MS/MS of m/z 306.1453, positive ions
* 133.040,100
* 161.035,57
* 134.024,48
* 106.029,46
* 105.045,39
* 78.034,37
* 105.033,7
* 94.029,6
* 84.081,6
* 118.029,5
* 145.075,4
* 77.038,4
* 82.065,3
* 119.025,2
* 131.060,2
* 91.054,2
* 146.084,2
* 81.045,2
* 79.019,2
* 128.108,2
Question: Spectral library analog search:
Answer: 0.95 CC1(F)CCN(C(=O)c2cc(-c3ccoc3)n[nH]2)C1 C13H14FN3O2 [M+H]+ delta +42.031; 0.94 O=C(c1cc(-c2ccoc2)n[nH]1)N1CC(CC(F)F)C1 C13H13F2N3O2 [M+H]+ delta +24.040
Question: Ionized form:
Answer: [M+H]+
Question: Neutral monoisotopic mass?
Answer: 305.1376
Question: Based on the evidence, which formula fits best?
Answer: C15H19N3O4
Question: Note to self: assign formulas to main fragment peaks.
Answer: 161.035 C8H5N2O2+, 133.040 C7H5N2O+, 105.045 C6H5N2+, 94.029 C5H4NO+, 78.034 C5H4N+
Question: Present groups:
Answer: amide; alcohol; morpholine; furan; pyrazole
Question: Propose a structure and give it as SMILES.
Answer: CC1(C)CN(C(=O)c2cc(-c3ccoc3)n[nH]2)CC(CO)O1
Question: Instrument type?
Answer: Bruker timsTOF Pro 2
Question: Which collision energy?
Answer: 60 eV
Question: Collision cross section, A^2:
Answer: 169.6
